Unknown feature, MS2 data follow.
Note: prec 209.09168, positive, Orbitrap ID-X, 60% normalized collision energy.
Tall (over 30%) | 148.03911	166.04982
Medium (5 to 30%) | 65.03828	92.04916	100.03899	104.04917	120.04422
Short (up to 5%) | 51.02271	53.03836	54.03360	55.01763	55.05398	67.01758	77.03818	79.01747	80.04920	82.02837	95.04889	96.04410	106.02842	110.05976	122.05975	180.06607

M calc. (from [M+H]+): 209.09168 - 1.0073 = 208.0844 Da
Formula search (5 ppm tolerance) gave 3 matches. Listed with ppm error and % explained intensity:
C8H14F2N2S -0.8 ppm, 52%
C10H12N2O3 -1.9 ppm, 100%
C5H13ClN6O +2.2 ppm, 29%
m/z 148.03911 fits C8H6NO2+ from C10H12N2O3 but has no sub-formula in C8H14F2N2S.
The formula C10H12N2O3 best accounts for the observed fragments, at -1.9 ppm and RDBE 6.
Peak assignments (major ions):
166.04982 C8H8NO3+, loss of C2H5N
148.03911 C8H6NO2+, loss of C2H7NO
120.04422 C7H6NO+, loss of C3H7NO2
104.04917 C7H6N+, loss of C3H7NO3
92.04916 C6H6N+, loss of C4H7NO3
Record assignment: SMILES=COC(=O)c1c[nH]c2c(c1=O)CNCC2; formula=C10H12N2O3
